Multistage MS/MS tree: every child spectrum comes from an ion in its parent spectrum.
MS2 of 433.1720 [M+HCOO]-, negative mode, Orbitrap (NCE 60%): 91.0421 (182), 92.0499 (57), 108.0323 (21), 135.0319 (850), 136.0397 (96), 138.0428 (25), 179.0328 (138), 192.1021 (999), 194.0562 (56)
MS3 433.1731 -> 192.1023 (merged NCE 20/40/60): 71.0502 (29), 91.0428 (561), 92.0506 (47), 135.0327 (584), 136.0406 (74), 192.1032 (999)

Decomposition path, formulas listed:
C20H25N4O7- -(C9H11N3O5)-> C11H14NO2-
Question: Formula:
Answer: C19H24N4O5
Question: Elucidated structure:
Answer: CCCCOC(=O)c1ccc(NC(=O)CNC(=O)c2cn(C)nc2OC)cc1
